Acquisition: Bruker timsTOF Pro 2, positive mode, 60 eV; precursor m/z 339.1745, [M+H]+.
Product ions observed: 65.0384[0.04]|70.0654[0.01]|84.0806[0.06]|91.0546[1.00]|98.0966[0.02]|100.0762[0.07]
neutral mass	338.1664
precursor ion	C17H27N2O3S+
fragments	100.0762 C5H10NO+; 91.0546 C7H7+; 84.0806 C5H10N+
diagnostic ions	100.0762 = methylene-morpholinium; 91.0546 = benzyl/tropylium; 84.0806 = tetrahydropyridinium (piperidine type)
formula	C17H26N2O3S
rdbe	6
groups	tertiary amine, sulfonamide, benzene ring, piperidine, morpholine
smiles	O=S(=O)(Cc1ccccc1)N1CCCCC1CN1CCOCC1
